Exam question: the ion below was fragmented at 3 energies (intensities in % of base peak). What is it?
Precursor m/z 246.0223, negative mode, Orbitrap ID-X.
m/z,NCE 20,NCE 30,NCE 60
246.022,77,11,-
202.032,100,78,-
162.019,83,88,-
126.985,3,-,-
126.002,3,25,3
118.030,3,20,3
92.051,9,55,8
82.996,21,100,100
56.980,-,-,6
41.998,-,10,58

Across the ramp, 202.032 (C11H8NOS-) is the base peak at the low end and 82.996 (C4H3S-) at the high end.
ADDUCT	[M-H]-
FRAGMENTS	202.032 C11H8NOS-, 162.019 C8H4NO3-, 126.002 C5H4NOS-, 118.030 C7H4NO-, 92.051 C6H6N-, 82.996 C4H3S-, 41.998 CNO-
FORMULA	C12H9NO3S
SMILES	O=C(O)c1cccc(NC(=O)c2cccs2)c1
